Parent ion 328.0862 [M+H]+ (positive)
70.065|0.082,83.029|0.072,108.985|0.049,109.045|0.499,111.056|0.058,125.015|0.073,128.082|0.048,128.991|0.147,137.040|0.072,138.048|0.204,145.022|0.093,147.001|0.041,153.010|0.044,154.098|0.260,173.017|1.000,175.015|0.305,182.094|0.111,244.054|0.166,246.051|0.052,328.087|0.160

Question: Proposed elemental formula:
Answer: C14H15ClFN3O3
Question: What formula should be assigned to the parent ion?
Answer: C14H16ClFN3O3+
Question: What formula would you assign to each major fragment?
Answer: 244.054 C11H12ClFNO2+, 173.017 C8H7ClFO+, 145.022 C7H7ClF+, 128.991 C6H3ClF+, 109.045 C7H6F+
Question: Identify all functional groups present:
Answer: amide; benzene ring; aryl fluoride; aryl chloride
Question: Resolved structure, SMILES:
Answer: Cc1noc(C(C)NC(=O)C(C)Oc2ccc(F)cc2Cl)n1
Question: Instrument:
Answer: Bruker timsTOF Pro 2
Question: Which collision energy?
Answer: 20/40/60 eV combined
Question: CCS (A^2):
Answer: 170.8
